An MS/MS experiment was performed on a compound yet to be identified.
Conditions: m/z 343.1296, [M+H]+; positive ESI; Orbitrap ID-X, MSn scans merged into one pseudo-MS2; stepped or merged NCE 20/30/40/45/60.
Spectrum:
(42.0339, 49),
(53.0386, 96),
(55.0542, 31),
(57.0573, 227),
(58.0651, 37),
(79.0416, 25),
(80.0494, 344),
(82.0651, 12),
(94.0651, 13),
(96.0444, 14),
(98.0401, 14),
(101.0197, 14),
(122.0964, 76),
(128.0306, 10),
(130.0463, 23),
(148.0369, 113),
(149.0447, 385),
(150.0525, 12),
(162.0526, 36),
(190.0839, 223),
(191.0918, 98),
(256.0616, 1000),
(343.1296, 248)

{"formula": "C13H21F3N2O3S", "smiles": "CC(C)NC(=O)CN1CC2C(C(F)(F)F)(CCCS2(=O)=O)C1"}
